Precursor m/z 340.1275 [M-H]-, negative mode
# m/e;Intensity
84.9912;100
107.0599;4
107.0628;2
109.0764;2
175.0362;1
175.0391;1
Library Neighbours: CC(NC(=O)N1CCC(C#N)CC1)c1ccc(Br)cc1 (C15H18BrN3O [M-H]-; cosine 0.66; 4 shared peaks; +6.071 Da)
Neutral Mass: 341.1351
Candidate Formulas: C16H18F3N3O2 (-1.0 ppm), C7H20F4N7O2P (-1.3 ppm), C16H21F2N3OS (-7.5 ppm); 53 CHNOPSFCl formulas within 10 ppm
Formula: C16H18F3N3O2
Precursor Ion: C16H17F3N3O2-
Fragments: 107.0599 C6H7N2-, 84.9912 CF3O-
Smiles: N#CC1CCN(C(=O)NCCc2ccc(OC(F)(F)F)cc2)CC1
Name: 4-cyano-N-{2-[4-(trifluoromethoxy)phenyl]ethyl}piperidine-1-carboxamide
Instrument: Bruker timsTOF Pro 2
Collision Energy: 40 eV
Ccs: 180.9
